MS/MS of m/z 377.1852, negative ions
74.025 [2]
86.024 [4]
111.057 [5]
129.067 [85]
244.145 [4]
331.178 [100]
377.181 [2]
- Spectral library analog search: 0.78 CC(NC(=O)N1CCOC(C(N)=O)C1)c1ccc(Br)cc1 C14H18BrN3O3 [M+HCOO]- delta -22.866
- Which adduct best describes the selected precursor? [M+HCOO]-
- Candidate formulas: C9H26ClFN8O2 (+5.6 ppm), C17H24N4O3 (+6.5 ppm), C17H32O2S2 (+7.9 ppm), C13H28F3N2O2P (+8.9 ppm); 26 CHNOPSFCl formulas within 10 ppm
- what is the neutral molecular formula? C17H24N4O3
- What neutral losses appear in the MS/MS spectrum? CH2O2 (formic acid from the adduct) to 331.178
- 2D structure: NC(=O)C1CN(C(=O)NC2CCCN(c3ccccc3)C2)CCO1
- Record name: N4-(1-phenylpiperidin-3-yl)morpholine-2,4-dicarboxamide
- MS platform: Bruker timsTOF Pro 2
- Collision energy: 20/40/60 eV combined
- Collision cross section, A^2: 194.0
